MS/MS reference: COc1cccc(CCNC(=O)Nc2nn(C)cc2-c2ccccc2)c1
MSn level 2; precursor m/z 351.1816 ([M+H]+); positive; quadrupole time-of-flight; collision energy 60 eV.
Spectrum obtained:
      mass      I [%] annotation
    77.039         51      C6H5+
    79.054         57      C6H7+
   103.055         65      C8H7+
   105.070        100      C8H9+
   117.058         24     C8H7N+
   120.058         27
   130.066         31     C9H8N+
   135.081         51    C9H11O+
Ion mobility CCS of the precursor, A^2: 181.1
